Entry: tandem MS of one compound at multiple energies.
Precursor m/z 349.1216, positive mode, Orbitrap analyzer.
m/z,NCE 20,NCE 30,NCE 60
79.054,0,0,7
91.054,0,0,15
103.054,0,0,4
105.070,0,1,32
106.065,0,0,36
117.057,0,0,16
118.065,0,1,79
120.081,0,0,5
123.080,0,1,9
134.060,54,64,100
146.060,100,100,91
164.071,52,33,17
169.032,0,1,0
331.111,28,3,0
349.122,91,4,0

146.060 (C9H8NO+) dominates at low energy and 134.060 (C8H8NO+) at high energy.
Ion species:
[M+H]+
What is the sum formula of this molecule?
C17H20N2O4S
SMILES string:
Cc1ccc(C)c(S(=O)(=O)NCC(Cc2ccccn2)C(=O)O)c1
